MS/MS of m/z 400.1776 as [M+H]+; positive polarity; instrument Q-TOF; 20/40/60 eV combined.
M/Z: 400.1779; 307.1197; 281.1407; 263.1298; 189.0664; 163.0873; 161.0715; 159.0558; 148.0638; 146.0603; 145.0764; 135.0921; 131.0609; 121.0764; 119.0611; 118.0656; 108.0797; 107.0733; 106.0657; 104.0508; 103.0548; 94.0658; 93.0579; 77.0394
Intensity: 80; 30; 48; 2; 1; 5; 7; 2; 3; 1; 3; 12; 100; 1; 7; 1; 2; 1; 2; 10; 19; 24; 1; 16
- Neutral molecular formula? C23H21N5O2
- Groups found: amide; urea; benzene ring; pyrazole
- Canonical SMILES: c1ccccc1NC(=O)Nc1ccc(C)c(NC(=O)Cn2cc3ccccc3n2)c1
